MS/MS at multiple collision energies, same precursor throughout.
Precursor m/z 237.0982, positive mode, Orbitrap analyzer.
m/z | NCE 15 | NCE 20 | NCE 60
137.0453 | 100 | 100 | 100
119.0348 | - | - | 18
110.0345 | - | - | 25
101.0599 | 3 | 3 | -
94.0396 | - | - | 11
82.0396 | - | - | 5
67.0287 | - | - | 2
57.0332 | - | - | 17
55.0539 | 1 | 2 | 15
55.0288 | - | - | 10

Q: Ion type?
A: [M+H]+
Q: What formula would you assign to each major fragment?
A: 137.0453 C5H5N4O+, 119.0348 C5H3N4+, 57.0332 C3H5O+, 55.0539 C4H7+
Q: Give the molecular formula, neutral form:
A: C10H12N4O3
Q: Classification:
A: Purine nucleosides / Purine 2,3-dideoxyribonucleosides
Q: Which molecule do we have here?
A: didanosine
Q: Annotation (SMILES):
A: O=c1nc[nH]c2c1ncn2C1CCC(CO)O1
